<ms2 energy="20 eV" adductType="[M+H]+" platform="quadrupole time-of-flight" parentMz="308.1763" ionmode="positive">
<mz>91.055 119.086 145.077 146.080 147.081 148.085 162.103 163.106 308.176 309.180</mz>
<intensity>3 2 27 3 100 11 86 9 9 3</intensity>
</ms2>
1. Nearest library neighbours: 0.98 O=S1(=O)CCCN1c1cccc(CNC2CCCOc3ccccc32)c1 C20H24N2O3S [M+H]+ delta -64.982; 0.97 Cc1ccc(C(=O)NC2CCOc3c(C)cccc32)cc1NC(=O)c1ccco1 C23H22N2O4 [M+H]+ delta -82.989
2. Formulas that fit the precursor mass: C19H21N3O (+1.8 ppm), C18H26ClNO (-4.1 ppm), C13H23F2N3O3 (-5.6 ppm), C14H21F4N3 (+6.1 ppm), C14H27FNO3P (-7.3 ppm); 17 CHNOPSFCl formulas within 10 ppm
3. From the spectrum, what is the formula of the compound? C19H21N3O
4. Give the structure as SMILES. Cn1c(CNC2CCCOc3ccccc32)nc2ccccc21
